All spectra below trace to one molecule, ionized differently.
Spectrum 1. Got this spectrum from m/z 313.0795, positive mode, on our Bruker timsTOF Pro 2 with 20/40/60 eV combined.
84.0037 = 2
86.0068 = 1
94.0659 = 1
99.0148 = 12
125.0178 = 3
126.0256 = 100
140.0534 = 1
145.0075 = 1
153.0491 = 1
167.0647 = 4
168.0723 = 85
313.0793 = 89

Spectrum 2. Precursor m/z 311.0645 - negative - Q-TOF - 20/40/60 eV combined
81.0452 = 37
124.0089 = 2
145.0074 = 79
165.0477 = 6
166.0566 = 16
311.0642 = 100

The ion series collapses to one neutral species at 312.0722 from 313.0795 as [M+H]+; 312.0718 from 311.0645 as [M-H]-.
Give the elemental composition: C12H16N4O2S2
Assigned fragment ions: from the [M+H]+ precursor, 168.0723 C8H12N2S+; 167.0647 C8H11N2S+; 126.0256 C5H6N2S+; 99.0148 C4H5NS+
SMILES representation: CC1CCc2nc(NS(=O)(=O)c3cnn(C)c3)sc2C1
